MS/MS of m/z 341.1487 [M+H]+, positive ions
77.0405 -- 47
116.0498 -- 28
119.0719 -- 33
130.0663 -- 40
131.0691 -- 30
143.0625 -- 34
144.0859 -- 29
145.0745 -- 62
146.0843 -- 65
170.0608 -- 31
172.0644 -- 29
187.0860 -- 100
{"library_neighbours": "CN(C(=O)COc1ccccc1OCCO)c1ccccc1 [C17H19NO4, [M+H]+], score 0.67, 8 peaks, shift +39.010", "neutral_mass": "340.1423", "candidate_formulas": "C19H20N2O4 (-2.6 ppm), C9H21ClF4N6O (+3.7 ppm), C18H25ClO4 (-8.0 ppm), C14H20N4O6 (+9.2 ppm), C12H22F2N4O3S (+9.9 ppm); 63 CHNOPSFCl formulas within 10 ppm", "formula": "C19H20N2O4", "precursor_ion": "C19H21N2O4+", "diagnostic_ions": "77.0405 = phenyl", "groups": "amide; lactam; methoxy; benzene ring", "smiles": "c1ccccc1OCC(=O)Nc1ccc2c(c1)CCC(=O)N2COC", "instrument": "Bruker timsTOF Pro 2", "collision_energy": "60 eV", "ccs": "190.2"}
